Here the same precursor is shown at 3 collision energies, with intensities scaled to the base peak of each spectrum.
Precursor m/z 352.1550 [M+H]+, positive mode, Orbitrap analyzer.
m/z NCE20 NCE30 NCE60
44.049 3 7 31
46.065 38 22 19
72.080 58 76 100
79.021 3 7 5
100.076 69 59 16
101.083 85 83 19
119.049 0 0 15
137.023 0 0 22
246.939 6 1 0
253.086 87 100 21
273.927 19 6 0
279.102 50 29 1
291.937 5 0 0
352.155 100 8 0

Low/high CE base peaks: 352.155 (C21H22NO4+) / 72.080 (C4H10N+).
Major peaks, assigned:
279.102 C18H15O3+, 253.086 C16H13O3+, 119.049 C8H7O+, 101.083 C5H11NO+, 100.076 C5H10NO+, 72.080 C4H10N+, 46.065 C2H8N+, 44.049 C2H6N+
Which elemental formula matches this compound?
C21H21NO4
Annotated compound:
IMT1
Tentative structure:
Cc1ccccc1-c1cc(=O)oc2cc(OC(C)C(=O)N(C)C)ccc12
